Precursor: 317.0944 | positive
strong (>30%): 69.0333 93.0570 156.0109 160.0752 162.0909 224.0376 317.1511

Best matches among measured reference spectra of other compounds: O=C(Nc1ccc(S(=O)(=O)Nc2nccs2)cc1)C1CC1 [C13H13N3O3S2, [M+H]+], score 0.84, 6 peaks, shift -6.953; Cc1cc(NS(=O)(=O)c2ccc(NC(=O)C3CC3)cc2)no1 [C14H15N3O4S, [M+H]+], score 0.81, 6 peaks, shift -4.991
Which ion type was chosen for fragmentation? [M+H]+
Which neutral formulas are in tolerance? C10H17N6O2PS (0.0 ppm), C9H10F6N6 (0.0 ppm), C8H20N4O5S2 (-1.2 ppm), C16H16N2O3S (-3.3 ppm), C10H21ClN2O5S (+3.6 ppm); 32 CHNOPSFCl formulas within 5 ppm
Suggest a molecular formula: C16H16N2O3S
Predicted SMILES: O=C(Nc1ccc(S(=O)(=O)Nc2ccccc2)cc1)C1CC1
MS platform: Orbitrap ID-X
Which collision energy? NCE 30%
